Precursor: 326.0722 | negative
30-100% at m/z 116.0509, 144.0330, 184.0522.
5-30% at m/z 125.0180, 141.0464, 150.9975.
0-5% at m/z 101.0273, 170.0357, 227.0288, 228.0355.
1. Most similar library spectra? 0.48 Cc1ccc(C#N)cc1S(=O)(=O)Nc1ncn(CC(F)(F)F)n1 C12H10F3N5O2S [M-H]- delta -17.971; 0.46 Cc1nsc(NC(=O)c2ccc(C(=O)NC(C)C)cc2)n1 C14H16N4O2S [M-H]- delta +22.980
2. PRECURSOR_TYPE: [M-H]-
3. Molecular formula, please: C15H13N5O2S
4. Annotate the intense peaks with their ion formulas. 227.0288 C12H7N2OS-, 170.0357 C9H4N3O-, 150.9975 C6H3N2OS-, 125.0180 C5H5N2S-
5. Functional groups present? amide; benzene ring; thiazole
6. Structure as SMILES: O=C(Nc1nc2c(s1)COCC2)c1ccc(-n2ccnn2)cc1
7. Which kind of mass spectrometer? Bruker timsTOF Pro 2
8. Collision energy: 60 eV
9. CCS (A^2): 181.1
